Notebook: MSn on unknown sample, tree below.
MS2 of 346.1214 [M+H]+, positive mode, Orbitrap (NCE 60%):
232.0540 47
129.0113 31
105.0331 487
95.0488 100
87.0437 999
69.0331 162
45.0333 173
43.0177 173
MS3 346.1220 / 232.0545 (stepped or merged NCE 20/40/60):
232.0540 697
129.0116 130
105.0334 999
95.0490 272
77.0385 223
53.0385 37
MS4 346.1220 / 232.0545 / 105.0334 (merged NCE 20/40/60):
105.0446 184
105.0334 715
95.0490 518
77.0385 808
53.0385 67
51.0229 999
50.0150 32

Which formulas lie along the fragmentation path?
C17H20N3O3S+, minus C6H10O2 gives C11H10N3OS+, minus C4H5N3S gives C7H5O+
1. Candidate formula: C17H19N3O3S
2. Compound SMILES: c1(C(=O)Nc2ccc(SCCCC(=O)OCC)nn2)ccccc1
